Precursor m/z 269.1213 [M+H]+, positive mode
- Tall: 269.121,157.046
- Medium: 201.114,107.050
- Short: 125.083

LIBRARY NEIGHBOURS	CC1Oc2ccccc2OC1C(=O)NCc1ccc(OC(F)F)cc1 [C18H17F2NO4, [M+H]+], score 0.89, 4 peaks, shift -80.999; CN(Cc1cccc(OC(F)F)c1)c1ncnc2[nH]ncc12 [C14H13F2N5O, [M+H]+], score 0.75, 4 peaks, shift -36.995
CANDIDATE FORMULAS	C14H18ClFN2 (-0.9 ppm), C12H14F2N4O (+1.7 ppm), C15H13FN4 (+6.0 ppm), C12H17FN4S (-6.6 ppm), C11H18F2O5 (+6.7 ppm); 18 CHNOPSFCl formulas within 10 ppm
FORMULA	C12H14F2N4O
FRAGMENTS	201.114 C11H13N4+; 157.046 C8H7F2O+; 107.050 C7H7O+
DIAGNOSTIC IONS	107.050 = hydroxybenzyl
SMILES	Cc1nc(NCc2ccc(OC(F)F)cc2)n(C)n1
INSTRUMENT	Bruker timsTOF Pro 2
COLLISION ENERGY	20 eV
CCS	156.5
